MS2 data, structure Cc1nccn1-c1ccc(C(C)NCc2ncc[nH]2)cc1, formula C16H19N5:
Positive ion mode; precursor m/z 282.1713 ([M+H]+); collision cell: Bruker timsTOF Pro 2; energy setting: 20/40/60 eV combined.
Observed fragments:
83.061|6 <C4H7N2+>;91.055|8 <C7H7+>;105.058|8;117.058|5 <C8H7N+>;118.066|11 <C8H8N+>;144.081|7;158.084|9 <C10H10N2+>;159.092|5 <C10H11N2+>;185.108|60 <C12H13N2+>;202.135|78 <C12H16N3+>;282.172|100 <C16H20N5+>
CCS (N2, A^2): 170.0
